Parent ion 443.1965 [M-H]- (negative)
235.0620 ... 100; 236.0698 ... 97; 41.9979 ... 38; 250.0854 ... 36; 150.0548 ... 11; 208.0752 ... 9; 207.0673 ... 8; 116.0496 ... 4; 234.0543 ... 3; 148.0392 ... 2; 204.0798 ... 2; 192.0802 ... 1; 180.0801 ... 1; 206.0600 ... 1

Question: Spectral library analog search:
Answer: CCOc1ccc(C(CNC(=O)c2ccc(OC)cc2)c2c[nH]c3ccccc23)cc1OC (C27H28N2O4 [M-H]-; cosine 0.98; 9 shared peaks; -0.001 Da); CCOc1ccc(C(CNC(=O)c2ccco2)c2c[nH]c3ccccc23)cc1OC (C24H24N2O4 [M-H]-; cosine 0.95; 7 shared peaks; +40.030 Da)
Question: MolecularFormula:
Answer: C27H28N2O4
Question: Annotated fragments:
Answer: 250.0854 C16H12NO2-, 150.0548 C8H8NO2-, 41.9979 CNO-
Question: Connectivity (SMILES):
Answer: c1c(OC)cccc1C(=O)NCC(c1ccc(OCC)c(OC)c1)c1c[nH]c2ccccc12
Question: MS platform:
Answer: Orbitrap ID-X
Question: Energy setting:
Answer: NCE 60%
